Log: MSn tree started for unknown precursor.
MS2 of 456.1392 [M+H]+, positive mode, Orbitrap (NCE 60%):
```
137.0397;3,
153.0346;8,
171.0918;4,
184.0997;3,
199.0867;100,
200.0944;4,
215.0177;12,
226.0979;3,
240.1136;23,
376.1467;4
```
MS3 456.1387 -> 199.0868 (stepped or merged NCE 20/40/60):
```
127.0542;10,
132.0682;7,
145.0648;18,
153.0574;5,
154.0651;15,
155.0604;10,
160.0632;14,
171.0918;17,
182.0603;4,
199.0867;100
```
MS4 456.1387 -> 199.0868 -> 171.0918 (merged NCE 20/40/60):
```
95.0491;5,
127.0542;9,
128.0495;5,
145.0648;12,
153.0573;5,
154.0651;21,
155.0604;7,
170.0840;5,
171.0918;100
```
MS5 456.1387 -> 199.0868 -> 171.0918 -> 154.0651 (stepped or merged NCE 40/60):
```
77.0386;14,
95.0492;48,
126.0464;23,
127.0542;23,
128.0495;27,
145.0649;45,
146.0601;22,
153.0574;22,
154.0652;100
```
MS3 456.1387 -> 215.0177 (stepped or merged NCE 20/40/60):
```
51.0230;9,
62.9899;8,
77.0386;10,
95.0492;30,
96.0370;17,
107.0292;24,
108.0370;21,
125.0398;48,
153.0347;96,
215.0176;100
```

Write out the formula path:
C23H23FN3O4S+ -(C11H12FNO3S)-> C12H11N2O+ -(CO)-> C11H11N2+ -(H3N)-> C11H8N+
C23H23FN3O4S+ -(C14H15N3O)-> C9H8FO3S+
Q: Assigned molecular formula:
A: C23H22FN3O4S
Q: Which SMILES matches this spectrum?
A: Cc1c(C(=O)N2CCOc3ccc(-c4ccc(N)nc4)cc3C2)ccc(S(C)(=O)=O)c1F
